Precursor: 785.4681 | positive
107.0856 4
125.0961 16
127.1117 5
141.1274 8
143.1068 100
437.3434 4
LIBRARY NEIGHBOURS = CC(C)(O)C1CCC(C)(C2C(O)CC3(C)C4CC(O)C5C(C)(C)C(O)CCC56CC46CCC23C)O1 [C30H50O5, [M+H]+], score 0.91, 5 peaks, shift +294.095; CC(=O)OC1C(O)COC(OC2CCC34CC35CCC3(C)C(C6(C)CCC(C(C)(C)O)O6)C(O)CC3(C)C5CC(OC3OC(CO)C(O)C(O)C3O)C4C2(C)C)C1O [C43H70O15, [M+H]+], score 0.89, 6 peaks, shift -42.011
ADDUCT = [M+H]+
FORMULA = C41H68O14
SMILES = C1(C(C)(C)O)CCC(C)(C2C(O)CC3(C)C4CC(O)C5C(C)(C)C(OC6OCC(O)C(O)C6OC6OC(CO)C(O)C(O)C6O)CCC56CC46CCC23C)O1
NAME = Astragaloside III
MAIN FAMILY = Fabaceae
INSTRUMENT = Orbitrap ID-X
COLLISION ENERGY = 20% (normalized)
